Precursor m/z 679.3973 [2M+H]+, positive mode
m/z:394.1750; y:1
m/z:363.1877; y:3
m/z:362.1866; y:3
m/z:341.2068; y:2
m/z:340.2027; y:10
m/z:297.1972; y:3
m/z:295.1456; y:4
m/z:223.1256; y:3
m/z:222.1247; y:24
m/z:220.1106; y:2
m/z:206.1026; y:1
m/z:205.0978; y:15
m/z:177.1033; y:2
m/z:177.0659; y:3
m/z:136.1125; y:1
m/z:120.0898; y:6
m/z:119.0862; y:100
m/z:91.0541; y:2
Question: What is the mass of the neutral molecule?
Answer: 339.1947
Question: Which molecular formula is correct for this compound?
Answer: C20H25N3O2
Question: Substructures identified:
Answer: amide; urea; benzene ring
Question: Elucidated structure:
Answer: CCNC(=O)c1cccc(CNC(=O)NCc2ccc(CC)cc2)c1
Question: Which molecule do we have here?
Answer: N-ethyl-3-[({[(4-ethylphenyl)methyl]carbamoyl}amino)methyl]benzamide
Question: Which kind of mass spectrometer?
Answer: Bruker timsTOF Pro 2
Question: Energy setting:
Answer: 40 eV
Question: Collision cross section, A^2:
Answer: 254.4
